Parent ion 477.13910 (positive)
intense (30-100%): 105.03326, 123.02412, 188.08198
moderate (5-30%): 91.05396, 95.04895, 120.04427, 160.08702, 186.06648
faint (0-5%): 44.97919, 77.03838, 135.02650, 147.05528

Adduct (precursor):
[M+H]+
What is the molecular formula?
C25H21FN4O3S
Proposed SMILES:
COc1ccccc1-n1c(CNC(=O)c2ccccc2F)nnc1SCC(=O)c1ccccc1
Which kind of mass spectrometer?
Orbitrap ID-X
Collision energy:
NCE 60
